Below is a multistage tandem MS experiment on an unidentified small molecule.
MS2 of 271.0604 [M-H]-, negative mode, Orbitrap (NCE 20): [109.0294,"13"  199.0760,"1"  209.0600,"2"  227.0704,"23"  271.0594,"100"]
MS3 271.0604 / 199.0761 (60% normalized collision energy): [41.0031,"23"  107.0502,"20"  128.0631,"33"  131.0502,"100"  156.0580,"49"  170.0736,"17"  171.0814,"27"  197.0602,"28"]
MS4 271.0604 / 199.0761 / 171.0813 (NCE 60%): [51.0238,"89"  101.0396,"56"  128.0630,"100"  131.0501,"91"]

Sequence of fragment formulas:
C15H11O5-, minus C2O3 gives C13H11O2-, minus CO gives C12H11O-
1. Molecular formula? C15H12O5
2. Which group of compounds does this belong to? Benzofuranones
3. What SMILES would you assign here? Cc1cc(O)c2c(c1)C(=O)OC2c1c(O)cccc1O
